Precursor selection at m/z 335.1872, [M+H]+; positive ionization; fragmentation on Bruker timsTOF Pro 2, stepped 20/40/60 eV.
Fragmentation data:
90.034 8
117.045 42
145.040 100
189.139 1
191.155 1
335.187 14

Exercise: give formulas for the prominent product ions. 145.040 C8H5N2O+; 117.045 C7H5N2+. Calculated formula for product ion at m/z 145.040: C8H5N2O+. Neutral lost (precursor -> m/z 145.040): C12H18N2. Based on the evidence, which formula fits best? C20H22N4O. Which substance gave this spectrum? 5-[4-(2,3-dimethylphenyl)piperazine-1-carbonyl]-1H-1,3-benzodiazole. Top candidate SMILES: c1nc2cc(C(=O)N3CCN(c4cccc(C)c4C)CC3)ccc2[nH]1.
